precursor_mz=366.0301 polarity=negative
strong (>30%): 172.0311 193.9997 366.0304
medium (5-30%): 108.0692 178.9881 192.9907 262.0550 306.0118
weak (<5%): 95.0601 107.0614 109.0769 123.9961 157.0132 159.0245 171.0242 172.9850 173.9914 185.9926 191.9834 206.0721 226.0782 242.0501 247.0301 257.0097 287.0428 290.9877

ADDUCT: [M-H]-
NEUTRAL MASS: 367.0369
FORMULA: C13H13ClF3N3O2S
FRAGMENTS: 306.0118 C13H9ClN3O2S-, 193.9997 C7H4ClF3N-, 108.0692 C6H8N2-
SMILES: Cc1nn(C)c(C)c1S(=O)(=O)Nc1ccc(Cl)cc1C(F)(F)F
INSTRUMENT: Bruker timsTOF Pro 2
COLLISION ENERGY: 40 eV
CCS: 172.4
